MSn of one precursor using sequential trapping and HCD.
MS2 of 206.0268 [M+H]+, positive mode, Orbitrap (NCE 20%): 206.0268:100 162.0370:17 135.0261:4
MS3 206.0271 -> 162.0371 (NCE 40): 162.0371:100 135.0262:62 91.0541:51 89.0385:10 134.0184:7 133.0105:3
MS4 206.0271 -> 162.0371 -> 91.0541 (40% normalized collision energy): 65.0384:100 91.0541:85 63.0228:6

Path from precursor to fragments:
C10H8NO2S+ -(CO2)-> C9H8NS+
Which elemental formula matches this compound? C10H7NO2S
Can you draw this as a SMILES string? O=C(O)c1ccc(-c2cscn2)cc1
